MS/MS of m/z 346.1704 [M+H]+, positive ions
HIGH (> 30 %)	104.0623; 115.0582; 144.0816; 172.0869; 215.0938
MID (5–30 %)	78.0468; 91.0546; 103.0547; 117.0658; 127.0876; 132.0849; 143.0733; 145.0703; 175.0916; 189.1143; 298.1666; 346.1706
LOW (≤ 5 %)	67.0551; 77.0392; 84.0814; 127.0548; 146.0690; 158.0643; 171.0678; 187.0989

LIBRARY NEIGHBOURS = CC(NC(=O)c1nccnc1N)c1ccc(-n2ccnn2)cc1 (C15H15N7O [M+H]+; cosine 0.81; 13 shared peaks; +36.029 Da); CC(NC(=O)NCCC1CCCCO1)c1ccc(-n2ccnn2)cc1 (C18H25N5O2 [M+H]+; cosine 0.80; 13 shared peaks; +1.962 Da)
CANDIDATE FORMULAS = C17H23N5OS (+2.3 ppm), C9H19F4N9O (-5.1 ppm), C11H28N3O7P (-9.7 ppm); 45 CHNOPSFCl formulas within 10 ppm
FORMULA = C17H23N5OS
PRECURSOR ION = C17H24N5OS+
DIAGNOSTIC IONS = 91.0546 = benzyl/tropylium
GROUPS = urea, thioether, benzene ring
SMILES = CSC1(CNC(=O)NC(C)c2ccc(-n3ccnn3)cc2)CCC1
NAME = 3-{[1-(methylsulfanyl)cyclobutyl]methyl}-1-{1-[4-(1H-1,2,3-triazol-1-yl)phenyl]ethyl}urea
INSTRUMENT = Bruker timsTOF Pro 2
COLLISION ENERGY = 20/40/60 eV combined
CCS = 182.6
